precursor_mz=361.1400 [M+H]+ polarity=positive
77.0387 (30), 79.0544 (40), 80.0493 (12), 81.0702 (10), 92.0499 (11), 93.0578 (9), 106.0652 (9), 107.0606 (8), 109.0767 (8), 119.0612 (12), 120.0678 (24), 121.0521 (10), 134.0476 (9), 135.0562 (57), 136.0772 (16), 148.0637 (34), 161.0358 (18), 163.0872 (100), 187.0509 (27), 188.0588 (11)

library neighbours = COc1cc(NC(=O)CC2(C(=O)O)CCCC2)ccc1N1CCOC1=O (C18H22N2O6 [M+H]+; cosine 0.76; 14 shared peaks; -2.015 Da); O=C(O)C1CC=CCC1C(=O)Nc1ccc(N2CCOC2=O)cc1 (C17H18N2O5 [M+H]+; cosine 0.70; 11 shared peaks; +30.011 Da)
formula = C18H20N2O6
fragments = 163.0872 C9H11N2O+, 135.0562 C7H7N2O+, 79.0544 C6H7+
diagnostic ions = 77.0387 = phenyl
smiles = COc1cc(NC(=O)C2CC=CCC2C(=O)O)ccc1N1CCOC1=O
instrument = Bruker timsTOF Pro 2
collision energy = 60 eV
ccs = 189.5
